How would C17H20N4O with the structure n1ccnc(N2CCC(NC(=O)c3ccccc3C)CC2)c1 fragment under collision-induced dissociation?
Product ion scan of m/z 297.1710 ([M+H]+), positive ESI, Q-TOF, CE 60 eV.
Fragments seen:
	79.030 | 3 (C4H3N2+)
	91.055 | 100 (C7H7+)
	108.056 | 6 (C5H6N3+)
	119.050 | 14 (C8H7O+)
CCS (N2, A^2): 170.5
